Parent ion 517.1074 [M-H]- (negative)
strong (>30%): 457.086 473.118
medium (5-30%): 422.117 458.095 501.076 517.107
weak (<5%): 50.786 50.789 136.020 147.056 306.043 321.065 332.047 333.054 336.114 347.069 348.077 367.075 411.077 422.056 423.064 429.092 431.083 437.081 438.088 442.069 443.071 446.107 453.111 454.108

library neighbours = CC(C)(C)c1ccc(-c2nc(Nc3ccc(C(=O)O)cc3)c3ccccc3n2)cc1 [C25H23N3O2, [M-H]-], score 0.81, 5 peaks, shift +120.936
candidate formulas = C26H28FO4PS2 (-0.8 ppm), C27H20ClFN4O4 (-2.0 ppm), C13H28ClN10O4PS2 (-3.0 ppm); 301 CHNOPSFCl formulas within 5 ppm
formula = C27H20ClFN4O4
precursor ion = C27H19ClFN4O4-
fragments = 501.076 C26H15ClFN4O4-, 473.118 C26H19ClFN4O2-, 457.086 C25H15ClFN4O2-, 306.043 C17H9ClN3O-
class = Organoheterocyclic compounds > Benzazepines
smiles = COc1cc(Nc2ncc3c(n2)-c2ccc(Cl)cc2C(c2c(F)cccc2OC)=NC3)ccc1C(=O)O
name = Alisertib
instrument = Orbitrap ID-X
collision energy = 45% (normalized)
